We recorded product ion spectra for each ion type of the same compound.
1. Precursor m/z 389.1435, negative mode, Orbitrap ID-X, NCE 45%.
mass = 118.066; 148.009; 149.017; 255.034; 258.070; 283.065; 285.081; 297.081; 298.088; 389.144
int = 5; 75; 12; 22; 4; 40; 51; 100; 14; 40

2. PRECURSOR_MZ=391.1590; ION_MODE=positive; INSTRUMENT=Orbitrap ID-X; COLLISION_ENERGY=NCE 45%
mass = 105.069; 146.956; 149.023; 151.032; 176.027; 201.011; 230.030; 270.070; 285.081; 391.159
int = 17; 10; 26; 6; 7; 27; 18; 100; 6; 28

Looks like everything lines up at 390.1508 from 389.1435 as [M-H]-; 390.1517 from 391.1590 as [M+H]+ neutral.
Which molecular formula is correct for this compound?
C22H22N4OS
Major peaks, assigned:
from the [M+H]+ precursor, 285.081 C14H13N4OS+; 270.070 C14H12N3OS+; 201.011 C10H5N2OS+; 105.069 C8H9+
Elucidated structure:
c1cccc(CCN=Cc2c(CCC)[nH]n(-c3nc4ccccc4s3)c2=O)c1
